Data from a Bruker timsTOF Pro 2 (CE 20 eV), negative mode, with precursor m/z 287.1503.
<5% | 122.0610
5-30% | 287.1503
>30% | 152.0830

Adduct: [M-H]-
Formula: C15H20N4O2
Precursor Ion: C15H19N4O2-
Rdbe: 8
Smiles: Cc1cc(C)n(CC(=O)NCc2c(C)cc(C)[nH]c2=O)n1
